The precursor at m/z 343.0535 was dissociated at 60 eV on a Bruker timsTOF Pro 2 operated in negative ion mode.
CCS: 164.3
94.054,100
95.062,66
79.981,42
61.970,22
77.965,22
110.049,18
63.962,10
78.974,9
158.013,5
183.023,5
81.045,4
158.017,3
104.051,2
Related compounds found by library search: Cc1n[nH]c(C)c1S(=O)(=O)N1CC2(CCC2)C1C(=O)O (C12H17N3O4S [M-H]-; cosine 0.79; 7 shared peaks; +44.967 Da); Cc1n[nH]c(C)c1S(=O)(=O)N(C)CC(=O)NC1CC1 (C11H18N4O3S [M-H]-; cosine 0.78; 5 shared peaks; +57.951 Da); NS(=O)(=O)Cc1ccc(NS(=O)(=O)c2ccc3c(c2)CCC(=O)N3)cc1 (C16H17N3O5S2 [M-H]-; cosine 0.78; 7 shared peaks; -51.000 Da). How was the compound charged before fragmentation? [M-H]-. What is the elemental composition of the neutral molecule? C12H16N4O4S2. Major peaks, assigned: 95.062 C5H7N2-, 94.054 C5H6N2-, 79.981 H2NO2S-, 77.965 NO2S-, 61.970 NOS-. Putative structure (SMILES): Cc1n[nH]c(C)c1S(=O)(=O)Nc1ccc(CS(N)(=O)=O)cc1.
